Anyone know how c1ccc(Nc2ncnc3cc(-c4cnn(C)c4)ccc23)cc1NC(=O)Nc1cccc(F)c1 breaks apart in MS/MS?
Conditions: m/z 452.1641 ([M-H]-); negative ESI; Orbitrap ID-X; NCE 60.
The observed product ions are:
65.0141;3 "C3HN2-"
66.0344;4 "C4H4N-"
90.0344;3 "C6H4N-"
110.0407;7 "C6H5FN-"
197.0826;8 "C11H9N4-"
224.0933;100 "C12H10N5-"
248.0931;8 "C14H10N5-"
271.0888;5
272.0946;17
273.1009;16
274.1089;6
285.1124;2 "C18H13N4-"
286.1086;4 "C17H12N5-"
287.1288;3
288.1239;5 "C17H14N5-"
299.1038;24 "C17H11N6-"
313.1196;15 "C18H13N6-"
315.1350;70 "C18H15N6-"
325.0827;2 "C18H9N6O-"
341.1141;9 "C19H13N6O-"
